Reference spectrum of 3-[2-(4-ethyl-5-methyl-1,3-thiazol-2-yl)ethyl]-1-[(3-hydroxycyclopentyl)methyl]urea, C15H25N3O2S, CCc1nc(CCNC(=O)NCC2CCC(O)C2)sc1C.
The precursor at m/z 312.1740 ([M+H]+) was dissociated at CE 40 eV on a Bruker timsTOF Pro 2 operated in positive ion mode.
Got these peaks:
m_z <- c(81.0714, 139.0457, 141.0617, 142.0693, 154.0691, 171.0957, 197.0755)
h <- c(0.025, 0.057, 0.144, 0.248, 1.000, 0.043, 0.980)
ann <- c("C6H9+", "C7H9NS+", "C7H11NS+", "C7H12NS+", "C8H12NS+", "C8H15N2S+", "C9H13N2OS+")
CCS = 177.6
